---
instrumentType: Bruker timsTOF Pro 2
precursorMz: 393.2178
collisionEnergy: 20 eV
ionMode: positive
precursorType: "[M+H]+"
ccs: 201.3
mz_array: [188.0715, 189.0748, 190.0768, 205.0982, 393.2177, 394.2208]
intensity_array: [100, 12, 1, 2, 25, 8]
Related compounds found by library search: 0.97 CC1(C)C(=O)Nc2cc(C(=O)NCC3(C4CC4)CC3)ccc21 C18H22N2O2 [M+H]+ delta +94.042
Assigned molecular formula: C24H28N2O3
Major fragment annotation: 188.0715 C11H10NO2+
What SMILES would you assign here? C1COCCC1(CNC(=O)c1ccc2c(c1)CCC(=O)N2C)c1ccccc1C
